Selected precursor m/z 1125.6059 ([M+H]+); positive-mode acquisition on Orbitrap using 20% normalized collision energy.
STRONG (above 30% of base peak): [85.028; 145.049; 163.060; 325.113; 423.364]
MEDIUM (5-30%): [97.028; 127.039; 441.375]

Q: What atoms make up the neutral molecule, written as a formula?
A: C54H92O24
Q: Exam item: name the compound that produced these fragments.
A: Mogroside IV-A
Q: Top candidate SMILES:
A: C1(C(C)CCC(OC2OC(COC3OC(CO)C(O)C(O)C3O)C(O)C(O)C2O)C(C)(C)O)CCC2(C)C3CC=C4C(CCC(OC5OC(COC6OC(CO)C(O)C(O)C6O)C(O)C(O)C5O)C4(C)C)C3(C)C(O)CC12C
